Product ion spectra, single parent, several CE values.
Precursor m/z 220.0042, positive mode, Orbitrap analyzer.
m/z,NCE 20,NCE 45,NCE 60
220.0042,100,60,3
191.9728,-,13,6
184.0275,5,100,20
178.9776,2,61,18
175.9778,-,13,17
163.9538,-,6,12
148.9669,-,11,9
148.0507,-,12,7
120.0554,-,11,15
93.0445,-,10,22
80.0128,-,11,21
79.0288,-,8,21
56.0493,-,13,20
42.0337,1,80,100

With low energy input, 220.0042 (C7H8Cl2N3O+) is the prominent product ion; with high energy input, 42.0337 (C2H4N+) is.
1. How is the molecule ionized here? [M+H]+
2. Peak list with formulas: 191.9728 C5H4Cl2N3O+, 184.0275 C7H7ClN3O+, 178.9776 C5H5Cl2N2O+, 175.9778 C5H4Cl2N3+, 163.9538 C4H2Cl2N2O+, 148.9669 C4H3Cl2N2+, 148.0507 C7H6N3O+, 120.0554 C6H6N3+
3. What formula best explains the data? C7H7Cl2N3O
4. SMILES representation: CN1CCOc2c(Cl)nnc(Cl)c21
5. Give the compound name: 5,8-DICHLORO-3,4-DIHYDRO-4-METHYL-2H-PYRIDAZINO[4,5-B][1,4]OXAZINE
